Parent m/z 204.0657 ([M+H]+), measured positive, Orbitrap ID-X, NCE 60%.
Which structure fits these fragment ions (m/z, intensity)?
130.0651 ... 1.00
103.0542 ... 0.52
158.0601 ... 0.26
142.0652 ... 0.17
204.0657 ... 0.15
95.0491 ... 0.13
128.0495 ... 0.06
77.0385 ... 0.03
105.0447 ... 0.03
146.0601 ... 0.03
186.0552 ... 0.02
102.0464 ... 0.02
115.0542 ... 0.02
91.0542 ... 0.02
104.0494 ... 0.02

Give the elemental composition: C11H9NO3. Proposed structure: Cc1cccc2c(=O)c(C(=O)O)c[nH]c12.
